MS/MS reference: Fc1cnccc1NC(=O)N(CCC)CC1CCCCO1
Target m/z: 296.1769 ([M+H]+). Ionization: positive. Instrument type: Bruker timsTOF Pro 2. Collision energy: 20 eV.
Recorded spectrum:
strong (>30%): 158.1551 184.1341 296.1774
medium (5-30%): 97.0655 139.0310 156.1387
weak (<5%): 88.0762
